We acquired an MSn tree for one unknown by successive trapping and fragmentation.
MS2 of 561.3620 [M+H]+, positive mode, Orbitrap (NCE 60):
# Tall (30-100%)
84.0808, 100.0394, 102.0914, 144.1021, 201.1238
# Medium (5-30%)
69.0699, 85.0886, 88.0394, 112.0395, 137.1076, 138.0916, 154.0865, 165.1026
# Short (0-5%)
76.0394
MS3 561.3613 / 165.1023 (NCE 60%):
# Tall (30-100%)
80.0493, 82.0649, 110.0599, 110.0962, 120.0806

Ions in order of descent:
C25H49N6O8+, minus C16H36N4O7 gives C9H13N2O+
FORMULA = C25H48N6O8
NP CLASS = Fatty acids / Fatty amides
SMILES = C(CCCNC(=O)CCC(=O)N(O)CCCCCN)CN(O)C(=O)CCC(=O)NCCCCCN(O)C(C)=O
NAME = deferoxamine
MAIN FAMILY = Streptomycetaceae
